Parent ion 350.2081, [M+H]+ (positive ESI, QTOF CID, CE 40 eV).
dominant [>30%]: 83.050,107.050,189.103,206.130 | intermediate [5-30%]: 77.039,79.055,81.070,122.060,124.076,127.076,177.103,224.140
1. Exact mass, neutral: 349.2002
2. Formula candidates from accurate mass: C18H27N3O4 (+1.9 ppm), C15H31N3O4S (-7.7 ppm), C16H26F3N3O2 (+8.9 ppm), C23H27NO2 (-9.6 ppm); 29 CHNOPSFCl formulas within 10 ppm
3. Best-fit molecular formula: C18H27N3O4
4. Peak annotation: 206.130 C11H16N3O+, 189.103 C11H13N2O+, 107.050 C7H7O+, 83.050 C5H7O+, 79.055 C6H7+
5. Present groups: amide, alcohol
6. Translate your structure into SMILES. O=C(CC1CCOCC1)NCC1CC(c2nc(C3CC3)no2)CC1O
